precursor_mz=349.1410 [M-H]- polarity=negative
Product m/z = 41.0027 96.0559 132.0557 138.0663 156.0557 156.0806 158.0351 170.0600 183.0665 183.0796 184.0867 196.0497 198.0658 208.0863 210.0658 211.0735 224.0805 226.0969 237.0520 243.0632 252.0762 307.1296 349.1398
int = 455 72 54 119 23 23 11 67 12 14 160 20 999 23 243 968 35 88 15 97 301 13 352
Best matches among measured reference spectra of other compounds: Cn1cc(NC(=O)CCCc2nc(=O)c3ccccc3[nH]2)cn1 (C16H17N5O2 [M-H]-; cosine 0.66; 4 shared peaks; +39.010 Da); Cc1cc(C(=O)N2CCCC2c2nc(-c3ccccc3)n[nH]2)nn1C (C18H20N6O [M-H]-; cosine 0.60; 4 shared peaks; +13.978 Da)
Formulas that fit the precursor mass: C17H22N2O6 (+1.4 ppm), C18H18N6O2 (-2.4 ppm), C16H27ClO6 (-3.8 ppm); 36 CHNOPSFCl formulas within 5 ppm
Elemental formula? C18H18N6O2
Main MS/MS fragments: 252.0762 C14H10N3O2-, 184.0867 C11H10N3-, 41.0027 C2HO-
Structural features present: amide; benzene ring; pyrazole; pyrimidine
What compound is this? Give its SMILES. Cc1nc2c3ccccc3[nH]n2c(=O)c1CCC(=O)Nc1cnn(C)c1
Assigned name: EiM08-38283
Instrument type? Orbitrap ID-X
Collision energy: NCE 45
